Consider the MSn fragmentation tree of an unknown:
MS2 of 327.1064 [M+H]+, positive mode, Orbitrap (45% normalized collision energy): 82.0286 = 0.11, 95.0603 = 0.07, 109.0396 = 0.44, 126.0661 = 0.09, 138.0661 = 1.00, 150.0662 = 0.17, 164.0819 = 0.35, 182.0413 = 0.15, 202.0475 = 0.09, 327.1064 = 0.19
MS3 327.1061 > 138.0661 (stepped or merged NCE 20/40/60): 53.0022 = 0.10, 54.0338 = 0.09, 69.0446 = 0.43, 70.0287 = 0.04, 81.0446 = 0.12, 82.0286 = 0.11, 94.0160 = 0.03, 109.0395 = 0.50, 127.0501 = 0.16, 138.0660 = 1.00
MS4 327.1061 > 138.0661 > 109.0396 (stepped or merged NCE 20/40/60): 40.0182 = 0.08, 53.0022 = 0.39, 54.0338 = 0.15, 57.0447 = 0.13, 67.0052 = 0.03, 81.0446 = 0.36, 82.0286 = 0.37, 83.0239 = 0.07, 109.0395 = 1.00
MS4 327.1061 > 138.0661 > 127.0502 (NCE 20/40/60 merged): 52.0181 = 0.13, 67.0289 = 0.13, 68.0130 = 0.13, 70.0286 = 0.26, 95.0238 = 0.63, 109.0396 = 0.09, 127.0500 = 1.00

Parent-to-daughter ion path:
C14H14F3N4O2+ -(C8H6F3NO)-> C6H8N3O+ -(CH3N)-> C5H5N2O+
Question: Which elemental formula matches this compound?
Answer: C14H13F3N4O2
Question: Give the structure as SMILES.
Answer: c1cnc(N2CC(Oc3ccnc(C(F)(F)F)c3)C2)nc1OC
